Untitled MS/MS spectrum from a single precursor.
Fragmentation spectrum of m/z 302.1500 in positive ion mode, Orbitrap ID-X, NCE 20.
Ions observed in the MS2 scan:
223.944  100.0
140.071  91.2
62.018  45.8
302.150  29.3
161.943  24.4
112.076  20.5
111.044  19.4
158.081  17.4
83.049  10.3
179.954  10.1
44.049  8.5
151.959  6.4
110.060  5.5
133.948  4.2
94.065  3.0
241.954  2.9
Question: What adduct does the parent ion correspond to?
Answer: [M+H]+
Question: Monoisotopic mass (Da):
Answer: 301.1426
Question: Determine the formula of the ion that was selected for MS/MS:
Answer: C16H20N3O3+
Question: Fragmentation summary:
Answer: 112.076 C6H10NO+, 83.049 C5H7O+, 44.049 C2H6N+
Question: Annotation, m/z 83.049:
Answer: C5H7O+
Question: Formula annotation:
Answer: C16H19N3O3
Question: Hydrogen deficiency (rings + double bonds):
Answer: 9
Question: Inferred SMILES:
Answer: CCOc1ccc(-c2noc(C34CNCC3COC4)n2)cc1
